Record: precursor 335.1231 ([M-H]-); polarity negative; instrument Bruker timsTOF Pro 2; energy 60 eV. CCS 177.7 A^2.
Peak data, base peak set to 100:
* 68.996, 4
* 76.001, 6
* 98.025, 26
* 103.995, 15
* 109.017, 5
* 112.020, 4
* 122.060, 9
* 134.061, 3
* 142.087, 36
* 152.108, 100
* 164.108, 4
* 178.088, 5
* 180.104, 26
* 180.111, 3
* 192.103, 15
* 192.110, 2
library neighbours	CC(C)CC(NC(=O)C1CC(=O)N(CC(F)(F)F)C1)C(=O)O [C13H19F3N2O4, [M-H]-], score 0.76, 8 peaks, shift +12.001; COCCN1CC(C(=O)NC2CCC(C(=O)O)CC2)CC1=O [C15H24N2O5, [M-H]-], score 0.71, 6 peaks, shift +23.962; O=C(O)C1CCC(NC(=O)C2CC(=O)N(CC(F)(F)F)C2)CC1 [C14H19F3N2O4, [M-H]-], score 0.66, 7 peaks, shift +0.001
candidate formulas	C15H15F3N6 (-1.9 ppm), C14H19F3N2O4 (+2.0 ppm), C13H24ClF3O4 (-3.4 ppm), C13H22F5O2P (+7.8 ppm); 62 CHNOPSFCl formulas within 10 ppm
formula	C14H19F3N2O4
precursor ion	C14H18F3N2O4-
fragments	192.103 C11H14NO2-, 152.108 C9H14NO-, 142.087 C7H12NO2-, 103.995 C3F2NO-, 98.025 C4H4NO2-
groups	carboxylic acid; amide; lactam; trifluoromethyl
name	1-[5-oxo-1-(2,2,2-trifluoroethyl)pyrrolidine-3-amido]cyclohexane-1-carboxylic acid
smiles	O=C(NC1(C(=O)O)CCCCC1)C1CC(=O)N(CC(F)(F)F)C1
